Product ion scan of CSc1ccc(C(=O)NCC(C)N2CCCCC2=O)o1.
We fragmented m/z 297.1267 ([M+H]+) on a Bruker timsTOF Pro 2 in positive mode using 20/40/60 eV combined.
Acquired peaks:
82.065 5 C5H8N+
85.011 17 C4H5S+
96.081 4 C6H10N+
112.112 12 C7H14N+
139.087 4 C7H11N2O+
139.124 7 C8H15N2+
140.108 100 C8H14NO+
141.001 12 C6H5O2S+
183.114 38 C9H15N2O2+
198.059 8 C9H12NO2S+
279.117 8 C14H19N2O2S+
297.127 9 C14H21N2O3S+
Ion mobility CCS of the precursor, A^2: 170.4
